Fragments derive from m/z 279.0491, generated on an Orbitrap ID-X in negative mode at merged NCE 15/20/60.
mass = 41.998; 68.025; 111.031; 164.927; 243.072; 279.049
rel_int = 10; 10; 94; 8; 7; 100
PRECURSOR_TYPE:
[M+Cl]-
Neutral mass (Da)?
244.0808
Determine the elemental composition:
C8H12N4O5
Based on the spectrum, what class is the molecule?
Nucleosides, nucleotides, and analogues > Triazole ribonucleosides and ribonucleotides
Please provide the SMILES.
NC(=O)c1ncn(C2OC(CO)C(O)C2O)n1
Name:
ribavirin
Occurrence, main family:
Trichocomaceae
